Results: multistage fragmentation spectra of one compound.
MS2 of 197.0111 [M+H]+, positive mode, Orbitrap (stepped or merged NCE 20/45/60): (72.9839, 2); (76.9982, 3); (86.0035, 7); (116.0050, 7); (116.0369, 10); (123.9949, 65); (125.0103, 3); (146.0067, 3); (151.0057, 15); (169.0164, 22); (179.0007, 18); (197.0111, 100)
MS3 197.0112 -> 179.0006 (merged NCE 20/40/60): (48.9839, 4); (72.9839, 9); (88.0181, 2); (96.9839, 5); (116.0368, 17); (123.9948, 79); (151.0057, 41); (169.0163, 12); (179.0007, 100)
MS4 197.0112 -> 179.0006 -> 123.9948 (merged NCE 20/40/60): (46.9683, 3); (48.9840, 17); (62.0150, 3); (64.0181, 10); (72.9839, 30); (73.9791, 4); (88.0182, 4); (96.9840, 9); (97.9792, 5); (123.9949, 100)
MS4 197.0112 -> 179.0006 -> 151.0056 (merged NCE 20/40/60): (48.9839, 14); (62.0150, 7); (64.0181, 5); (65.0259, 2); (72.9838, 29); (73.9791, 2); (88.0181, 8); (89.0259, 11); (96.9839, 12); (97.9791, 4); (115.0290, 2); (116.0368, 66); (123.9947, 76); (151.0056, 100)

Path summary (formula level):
C8H6ClN2O2+ -(H2O)-> C8H4ClN2O+ -(C2HNO)-> C6H3ClN+
C8H6ClN2O2+ -(H2O)-> C8H4ClN2O+ -(CO)-> C7H4ClN2+
Q: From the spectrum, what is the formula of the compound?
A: C8H5ClN2O2
Q: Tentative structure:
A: O=C(O)c1ncn2cc(Cl)ccc12
